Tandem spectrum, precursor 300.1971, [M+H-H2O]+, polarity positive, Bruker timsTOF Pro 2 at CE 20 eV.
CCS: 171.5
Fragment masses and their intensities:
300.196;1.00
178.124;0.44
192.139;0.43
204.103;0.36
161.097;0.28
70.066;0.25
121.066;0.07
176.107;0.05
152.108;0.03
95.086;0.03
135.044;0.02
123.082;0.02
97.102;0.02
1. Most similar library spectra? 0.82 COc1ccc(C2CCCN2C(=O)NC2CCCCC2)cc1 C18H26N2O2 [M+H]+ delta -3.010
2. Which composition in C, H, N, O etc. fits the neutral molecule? C19H27NO3
3. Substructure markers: 70.066 = pyrrolinium (proline/pyrrolidine immonium)
4. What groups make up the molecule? amide, alcohol, methoxy, benzene ring, pyrrolidine
5. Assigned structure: COc1ccccc1C1CCCN1C(=O)CC1(O)CCCCC1
